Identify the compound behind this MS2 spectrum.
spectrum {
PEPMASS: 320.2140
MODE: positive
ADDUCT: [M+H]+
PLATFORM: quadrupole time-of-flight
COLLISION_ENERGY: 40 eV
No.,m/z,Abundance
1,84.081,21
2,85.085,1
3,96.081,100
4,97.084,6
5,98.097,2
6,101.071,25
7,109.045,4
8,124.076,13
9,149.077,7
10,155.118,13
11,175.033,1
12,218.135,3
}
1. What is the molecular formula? C18H26FN3O
2. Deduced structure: CNC(=O)CN1CCC(NC2CC(c3ccccc3F)C2)CC1
